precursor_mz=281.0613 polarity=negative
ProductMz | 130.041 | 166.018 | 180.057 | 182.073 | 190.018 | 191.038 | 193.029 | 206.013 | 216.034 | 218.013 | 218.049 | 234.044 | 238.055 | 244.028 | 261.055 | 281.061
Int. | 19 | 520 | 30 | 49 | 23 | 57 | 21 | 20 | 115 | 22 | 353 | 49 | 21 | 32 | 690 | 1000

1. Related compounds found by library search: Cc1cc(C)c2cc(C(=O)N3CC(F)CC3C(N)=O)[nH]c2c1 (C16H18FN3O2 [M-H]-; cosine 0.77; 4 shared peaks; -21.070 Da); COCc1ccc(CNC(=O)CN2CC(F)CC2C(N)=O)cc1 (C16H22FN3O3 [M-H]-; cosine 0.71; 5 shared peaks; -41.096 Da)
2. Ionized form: [M-H]-
3. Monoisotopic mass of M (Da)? 282.0684
4. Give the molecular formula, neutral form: C12H12ClFN4O
5. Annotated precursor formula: C12H11ClFN4O-
6. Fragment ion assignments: 261.055 C12H10ClN4O-, 218.049 C11H9ClN3-, 166.018 C7H5ClN3-
7. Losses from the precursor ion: FH (hydrogen fluoride) to 261.055
8. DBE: 8
9. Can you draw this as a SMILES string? Cc1c(Cl)cnc(N2CC(F)CC2C(N)=O)c1C#N
10. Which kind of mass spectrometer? Bruker timsTOF Pro 2
11. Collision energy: 20/40/60 eV combined
12. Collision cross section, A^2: 157.6
